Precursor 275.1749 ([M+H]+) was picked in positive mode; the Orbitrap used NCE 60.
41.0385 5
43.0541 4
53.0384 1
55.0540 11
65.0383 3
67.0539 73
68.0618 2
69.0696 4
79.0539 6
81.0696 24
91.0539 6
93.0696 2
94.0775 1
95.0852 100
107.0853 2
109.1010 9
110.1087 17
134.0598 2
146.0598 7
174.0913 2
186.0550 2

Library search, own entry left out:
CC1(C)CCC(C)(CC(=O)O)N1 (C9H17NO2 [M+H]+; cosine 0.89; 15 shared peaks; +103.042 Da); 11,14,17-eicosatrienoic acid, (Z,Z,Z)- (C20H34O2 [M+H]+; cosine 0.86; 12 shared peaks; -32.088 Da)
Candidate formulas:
C11H23ClN6 (+1.3 ppm), C16H22N2O2 (-1.8 ppm), C11H22F4N2O (+2.9 ppm), C9H22N8S (-4.3 ppm); 5 CHNOPSFCl formulas within 5 ppm
Deduce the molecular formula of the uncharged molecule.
C16H22N2O2
Parent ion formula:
C16H23N2O2+
What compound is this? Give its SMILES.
COc1cc(OC2C(C)(C)C(N)C2(C)C)ccc1C#N
